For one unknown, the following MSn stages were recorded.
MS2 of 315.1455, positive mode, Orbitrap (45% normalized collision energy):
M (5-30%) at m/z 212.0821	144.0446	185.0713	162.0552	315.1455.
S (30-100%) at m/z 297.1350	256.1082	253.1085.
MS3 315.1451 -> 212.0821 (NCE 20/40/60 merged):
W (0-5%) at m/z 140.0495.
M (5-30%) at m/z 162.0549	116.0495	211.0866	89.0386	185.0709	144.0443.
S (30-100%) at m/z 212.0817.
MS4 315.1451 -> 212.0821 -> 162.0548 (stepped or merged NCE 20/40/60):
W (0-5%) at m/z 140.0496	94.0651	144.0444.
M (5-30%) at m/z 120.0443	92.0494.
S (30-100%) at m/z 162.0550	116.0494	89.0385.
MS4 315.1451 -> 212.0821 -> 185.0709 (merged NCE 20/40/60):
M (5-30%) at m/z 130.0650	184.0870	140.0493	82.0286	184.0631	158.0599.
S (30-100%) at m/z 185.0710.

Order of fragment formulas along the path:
C16H19N4O3+ -(C4H9NO2)-> C12H10N3O+ -(CHN)-> C11H9N2O+
ADDUCT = [M+H]+
FORMULA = C16H18N4O3
SMILES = Cc1cc(Nc2ccccc2C(=O)O)nc(N2CCOCC2)n1
NAME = 2-((6-Methyl-2-morpholin-4-ylpyrimidin-4-yl)amino)benzoic acid
